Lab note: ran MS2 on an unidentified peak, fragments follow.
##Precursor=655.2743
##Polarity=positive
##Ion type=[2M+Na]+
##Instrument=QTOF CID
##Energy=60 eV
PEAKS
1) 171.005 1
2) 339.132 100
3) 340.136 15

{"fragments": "339.132 C17H20N2NaO4+", "formula": "C17H20N2O4", "rdbe": "9", "groups": "carboxylic acid, amide, benzene ring", "smiles": "O=C(O)c1cccc(C(=O)N2CCCN(C(=O)C3CC3)CC2)c1", "name": "3-(4-cyclopropanecarbonyl-1,4-diazepane-1-carbonyl)benzoic acid"}
